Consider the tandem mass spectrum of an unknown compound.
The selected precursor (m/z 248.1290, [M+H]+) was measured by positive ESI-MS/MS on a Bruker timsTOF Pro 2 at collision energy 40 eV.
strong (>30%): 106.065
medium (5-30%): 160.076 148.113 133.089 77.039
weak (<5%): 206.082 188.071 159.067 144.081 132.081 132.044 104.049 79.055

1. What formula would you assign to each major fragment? 160.076 C10H10NO+; 148.113 C10H14N+; 133.089 C9H11N+; 106.065 C7H8N+; 77.039 C6H5+
2. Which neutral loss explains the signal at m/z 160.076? C4H8O2
3. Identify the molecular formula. C14H17NO3
4. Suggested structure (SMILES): CC(C)c1ccc(N2CC(C(=O)O)CC2=O)cc1
